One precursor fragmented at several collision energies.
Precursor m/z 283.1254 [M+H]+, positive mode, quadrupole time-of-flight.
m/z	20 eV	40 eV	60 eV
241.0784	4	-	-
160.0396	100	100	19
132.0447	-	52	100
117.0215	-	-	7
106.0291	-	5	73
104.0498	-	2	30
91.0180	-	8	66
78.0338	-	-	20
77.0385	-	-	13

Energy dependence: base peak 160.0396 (C9H6NO2+) at low CE -> 132.0447 (C8H6NO+) at high CE.
Q: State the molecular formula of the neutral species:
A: C14H16F2N2O2
Q: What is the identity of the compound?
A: N-(2,2-difluoroethyl)-2-methyl-N-(propan-2-yl)-1,3-benzoxazole-4-carboxamide
Q: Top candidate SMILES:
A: Cc1nc2c(C(=O)N(CC(F)F)C(C)C)cccc2o1
